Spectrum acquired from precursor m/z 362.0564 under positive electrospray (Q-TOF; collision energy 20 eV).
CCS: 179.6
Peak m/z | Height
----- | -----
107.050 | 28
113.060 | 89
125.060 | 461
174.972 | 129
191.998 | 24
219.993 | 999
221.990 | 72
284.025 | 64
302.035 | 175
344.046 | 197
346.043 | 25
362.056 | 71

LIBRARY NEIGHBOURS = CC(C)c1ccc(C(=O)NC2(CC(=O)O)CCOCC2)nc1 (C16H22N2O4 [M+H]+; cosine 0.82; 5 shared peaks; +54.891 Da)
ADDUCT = [M+H]+
NEUTRAL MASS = 361.0484
FORMULA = C15H17Cl2NO5
NEUTRAL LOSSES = H2O (water) to 344.046; C2H4O2 (acetic acid) to 302.035
GROUPS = carboxylic acid; amide; benzene ring; aryl chloride
SMILES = O=C(O)CC1(NC(=O)COc2ccc(Cl)cc2Cl)CCOCC1
